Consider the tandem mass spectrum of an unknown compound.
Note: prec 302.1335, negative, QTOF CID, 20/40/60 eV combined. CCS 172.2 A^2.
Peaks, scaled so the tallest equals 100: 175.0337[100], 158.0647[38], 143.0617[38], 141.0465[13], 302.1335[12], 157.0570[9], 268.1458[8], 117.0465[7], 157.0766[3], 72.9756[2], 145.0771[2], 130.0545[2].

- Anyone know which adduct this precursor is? [M-H]-
- Write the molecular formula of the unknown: C16H21N3OS
- Contained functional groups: amide, thioether, benzene ring, imidazole
- Deduced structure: C1CCC(NC(=O)CSC(C)c2nc3ccccc3[nH]2)C1
